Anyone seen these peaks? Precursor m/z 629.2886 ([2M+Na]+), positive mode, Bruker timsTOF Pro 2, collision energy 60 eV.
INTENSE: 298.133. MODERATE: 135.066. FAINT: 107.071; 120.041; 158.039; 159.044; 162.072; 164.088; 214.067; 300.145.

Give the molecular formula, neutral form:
C15H18FN5O
Structural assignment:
Cc1cc(-c2nnn(CC(=O)N(C)CC3CC3)n2)ccc1F
